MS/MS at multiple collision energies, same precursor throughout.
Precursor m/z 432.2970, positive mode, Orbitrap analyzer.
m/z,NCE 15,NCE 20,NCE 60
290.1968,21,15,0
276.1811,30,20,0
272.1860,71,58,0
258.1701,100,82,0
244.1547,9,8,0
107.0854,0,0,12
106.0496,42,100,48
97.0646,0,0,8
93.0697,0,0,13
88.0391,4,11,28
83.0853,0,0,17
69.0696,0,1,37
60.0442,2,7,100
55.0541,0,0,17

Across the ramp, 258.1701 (C13H24NO4+) is the base peak at the low end and 60.0442 (C2H6NO+) at the high end.
Which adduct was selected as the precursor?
[M+H]+
Which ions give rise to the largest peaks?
290.1968 C14H28NO5+, 276.1811 C13H26NO5+, 272.1860 C14H26NO4+, 258.1701 C13H24NO4+, 107.0854 C8H11+, 106.0496 C3H8NO3+, 93.0697 C7H9+, 88.0391 C3H6NO2+
Which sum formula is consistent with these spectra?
C22H41NO7
Any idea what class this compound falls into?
Organic acids and derivatives > Carboxylic acids and derivatives > Amino acids, peptides, and analogues
Molecular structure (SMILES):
CCC(C)CCC(O)CC(=O)OC(CCCCC(C)C)CC(=O)NC(CO)C(=O)O
